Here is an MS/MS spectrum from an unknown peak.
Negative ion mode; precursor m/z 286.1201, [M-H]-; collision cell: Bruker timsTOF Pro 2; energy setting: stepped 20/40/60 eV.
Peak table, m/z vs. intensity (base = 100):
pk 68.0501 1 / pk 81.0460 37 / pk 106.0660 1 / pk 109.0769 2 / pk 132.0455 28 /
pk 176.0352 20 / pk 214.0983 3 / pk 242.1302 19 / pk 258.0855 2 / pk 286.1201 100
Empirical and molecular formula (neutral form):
C15H17N3O3
Name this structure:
4-(1-ethyl-3-methyl-1H-pyrazole-5-amido)-2-methylbenzoic acid
Predicted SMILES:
CCn1nc(C)cc1C(=O)Nc1ccc(C(=O)O)c(C)c1
